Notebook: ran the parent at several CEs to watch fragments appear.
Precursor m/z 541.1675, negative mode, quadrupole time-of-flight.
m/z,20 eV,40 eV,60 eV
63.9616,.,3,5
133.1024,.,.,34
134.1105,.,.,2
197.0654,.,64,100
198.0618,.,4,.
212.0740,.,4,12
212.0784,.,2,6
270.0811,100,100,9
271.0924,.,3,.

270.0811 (C12H16NO4S-) rules the low-energy spectrum, and 197.0654 (C10H13O2S-) rules the high-energy one.
Q: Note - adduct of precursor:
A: [2M-H]-
Q: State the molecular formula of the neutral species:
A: C12H17NO4S
Q: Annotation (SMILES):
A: Cc1cc(C)c(C)c(S(=O)(=O)NCC(=O)O)c1C
